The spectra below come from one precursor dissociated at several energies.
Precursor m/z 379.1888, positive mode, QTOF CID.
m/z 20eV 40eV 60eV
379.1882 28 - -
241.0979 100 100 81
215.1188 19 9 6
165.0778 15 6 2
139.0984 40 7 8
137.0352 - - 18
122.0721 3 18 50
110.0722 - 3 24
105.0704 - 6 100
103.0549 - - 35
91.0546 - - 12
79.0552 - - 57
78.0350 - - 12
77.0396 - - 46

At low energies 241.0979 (C14H13N2O2+) dominates the spectrum; 105.0704 (C8H9+) does so at high energies.
1. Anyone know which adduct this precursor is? [M+H]+
2. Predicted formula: C20H22N6O2
3. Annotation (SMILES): Cc1cccc(Oc2ccc(NC(=O)N3CCC(c4nnc[nH]4)C3)cn2)c1C
